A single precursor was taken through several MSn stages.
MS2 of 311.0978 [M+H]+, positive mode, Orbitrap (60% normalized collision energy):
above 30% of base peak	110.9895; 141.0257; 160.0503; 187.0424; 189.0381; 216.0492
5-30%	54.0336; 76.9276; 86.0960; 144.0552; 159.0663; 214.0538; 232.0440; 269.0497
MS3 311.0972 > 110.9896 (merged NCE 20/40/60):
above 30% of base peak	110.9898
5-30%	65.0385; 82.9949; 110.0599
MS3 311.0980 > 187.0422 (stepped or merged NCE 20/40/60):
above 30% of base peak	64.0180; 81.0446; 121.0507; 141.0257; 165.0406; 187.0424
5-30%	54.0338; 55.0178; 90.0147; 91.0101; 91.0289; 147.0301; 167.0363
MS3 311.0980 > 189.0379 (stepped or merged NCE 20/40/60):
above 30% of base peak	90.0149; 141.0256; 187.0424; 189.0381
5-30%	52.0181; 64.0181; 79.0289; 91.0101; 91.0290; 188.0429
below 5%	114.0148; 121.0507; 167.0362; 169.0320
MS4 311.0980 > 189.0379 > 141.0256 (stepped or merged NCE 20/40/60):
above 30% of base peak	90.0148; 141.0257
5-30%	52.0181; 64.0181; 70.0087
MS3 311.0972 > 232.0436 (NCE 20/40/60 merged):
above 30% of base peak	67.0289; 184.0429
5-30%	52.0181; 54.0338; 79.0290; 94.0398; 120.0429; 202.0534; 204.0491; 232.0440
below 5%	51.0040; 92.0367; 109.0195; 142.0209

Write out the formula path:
C11H10F3N8+ -(C5H6N4)-> C6H4F3N4+ -(FHN2)-> C6H3F2N2+
Question: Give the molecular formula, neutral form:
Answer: C11H9F3N8
Question: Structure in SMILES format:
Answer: FC(F)(F)c1nnc2ccc(N3CC(n4nccn4)C3)nn12
